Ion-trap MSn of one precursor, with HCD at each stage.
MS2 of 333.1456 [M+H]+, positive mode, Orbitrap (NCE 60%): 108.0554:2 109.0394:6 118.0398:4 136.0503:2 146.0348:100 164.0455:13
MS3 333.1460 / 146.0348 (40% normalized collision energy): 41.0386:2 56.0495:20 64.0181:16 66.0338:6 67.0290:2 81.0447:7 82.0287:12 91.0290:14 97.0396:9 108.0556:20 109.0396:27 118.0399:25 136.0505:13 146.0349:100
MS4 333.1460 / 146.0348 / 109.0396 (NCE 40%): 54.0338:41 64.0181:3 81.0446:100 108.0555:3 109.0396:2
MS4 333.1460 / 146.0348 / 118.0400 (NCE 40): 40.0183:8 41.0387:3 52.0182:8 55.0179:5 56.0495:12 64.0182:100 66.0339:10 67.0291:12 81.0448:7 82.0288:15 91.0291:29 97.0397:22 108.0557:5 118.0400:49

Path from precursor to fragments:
C18H17N6O+, minus C11H13N3 gives C7H4N3O+, minus CO gives C6H4N3+
Q: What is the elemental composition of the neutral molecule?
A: C18H16N6O
Q: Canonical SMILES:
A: Cc1cc(C)n(-c2cccc(NC(=O)c3cnn4cccnc34)c2)n1
